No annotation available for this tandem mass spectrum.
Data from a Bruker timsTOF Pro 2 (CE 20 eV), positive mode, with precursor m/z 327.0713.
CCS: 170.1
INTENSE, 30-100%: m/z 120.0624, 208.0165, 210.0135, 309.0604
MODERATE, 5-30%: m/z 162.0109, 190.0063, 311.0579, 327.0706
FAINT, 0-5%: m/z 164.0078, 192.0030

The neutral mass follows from [M+H]+ as 327.0713 - 1.0073 = 326.0640 Da.
Taking C15H13ClF2N2O2 from the 93 candidates at 10 ppm (+2.0 ppm error, RDBE 9).
Candidate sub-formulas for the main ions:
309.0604 C15H12ClF2N2O+, loss of water (H2O)
162.0109 C9H5ClN+, loss of C6H9F2NO2
120.0624 C5H8F2N+, loss of C10H6ClNO2
Here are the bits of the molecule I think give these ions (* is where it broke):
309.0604 *CC1CC(F)(F)CN1C(=O)c1ccc2ccc(Cl)cc2n1
162.0109 *c1ccc2ccc(Cl)cc2n1
120.0624 *CC1CC(F)(F)CN1*
Record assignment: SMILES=O=C(c1ccc2ccc(Cl)cc2n1)N1CC(F)(F)CC1CO; formula=C15H13ClF2N2O2
